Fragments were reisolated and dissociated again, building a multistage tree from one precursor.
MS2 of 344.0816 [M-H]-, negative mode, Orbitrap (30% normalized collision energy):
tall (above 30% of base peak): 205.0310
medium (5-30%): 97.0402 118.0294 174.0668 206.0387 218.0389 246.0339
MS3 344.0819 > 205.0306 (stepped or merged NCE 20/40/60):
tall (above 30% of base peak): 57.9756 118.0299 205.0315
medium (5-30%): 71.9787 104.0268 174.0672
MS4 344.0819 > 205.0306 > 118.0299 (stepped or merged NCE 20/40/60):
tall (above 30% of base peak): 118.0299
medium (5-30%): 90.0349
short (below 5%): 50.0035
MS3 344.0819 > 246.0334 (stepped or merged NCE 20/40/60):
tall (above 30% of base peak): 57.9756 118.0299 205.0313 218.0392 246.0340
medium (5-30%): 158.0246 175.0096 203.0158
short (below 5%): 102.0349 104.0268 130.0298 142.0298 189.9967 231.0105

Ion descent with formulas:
C15H14N5O3S- -(C4H6N2O)-> C11H8N3O2S-
- Candidate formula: C15H15N5O3S
- Deduced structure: Cc1cc(NC(=O)CSc2nnc(-c3ccc(O)cc3)n2C)no1
